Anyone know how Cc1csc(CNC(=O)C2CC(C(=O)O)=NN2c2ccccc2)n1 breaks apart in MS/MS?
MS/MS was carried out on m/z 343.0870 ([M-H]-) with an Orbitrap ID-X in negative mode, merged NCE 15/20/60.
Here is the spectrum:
{"mz_values": [41.998,52.019,92.050,98.006,172.051,179.028,206.039,258.070,299.097],
 "intensity_values": [5,4,6,19,4,12,100,13,3],
 "ion": ["CNO-","C3H2N-","C6H6N-","C4H4NS-","C9H6N3O-","C8H7N2OS-","C9H8N3OS-","C13H12N3OS-","C15H15N4OS-"]}
